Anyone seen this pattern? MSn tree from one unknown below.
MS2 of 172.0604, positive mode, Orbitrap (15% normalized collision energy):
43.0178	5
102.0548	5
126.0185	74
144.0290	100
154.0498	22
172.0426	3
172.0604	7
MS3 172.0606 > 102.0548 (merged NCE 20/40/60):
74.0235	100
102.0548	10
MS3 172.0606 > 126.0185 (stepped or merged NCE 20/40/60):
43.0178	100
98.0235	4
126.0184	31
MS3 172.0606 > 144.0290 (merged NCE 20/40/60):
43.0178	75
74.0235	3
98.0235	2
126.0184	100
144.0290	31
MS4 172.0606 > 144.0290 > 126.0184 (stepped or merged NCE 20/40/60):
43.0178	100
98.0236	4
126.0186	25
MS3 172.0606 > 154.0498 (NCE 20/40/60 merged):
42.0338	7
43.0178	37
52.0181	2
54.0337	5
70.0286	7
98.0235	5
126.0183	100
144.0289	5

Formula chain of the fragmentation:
C7H10NO4+ -(C2H6O)-> C5H4NO3+
C7H10NO4+ -(C2H4)-> C5H6NO4+ -(H2O)-> C5H4NO3+
C7H10NO4+ -(H2O)-> C7H8NO3+
{"adduct": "[M+H]+", "formula": "C7H9NO4", "smiles": "O=C(O)c1nc(C)oc1OCC"}
